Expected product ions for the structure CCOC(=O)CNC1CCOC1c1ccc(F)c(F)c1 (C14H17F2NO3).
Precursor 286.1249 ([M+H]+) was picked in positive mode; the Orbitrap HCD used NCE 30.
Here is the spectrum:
STRONG [above 30% of base peak] | 127.035 [C7H5F2+], 182.078 [C10H10F2N+], 183.062 [C10H9F2O+]
MEDIUM [5-30%] | 141.015 [C7H3F2O+], 141.051 [C8H7F2+], 153.051 [C9H7F2+], 155.030 [C8H5F2O+], 155.067 [C9H9F2+], 165.051 [C10H7F2+], 168.062 [C9H8F2N+], 194.078 [C11H10F2N+], 228.083 [C11H12F2NO2+], 256.115 [C13H16F2NO2+], 268.115 [C14H16F2NO2+]
WEAK [below 5%] | 167.067 [C10H9F2+], 240.083 [C12H12F2NO2+]
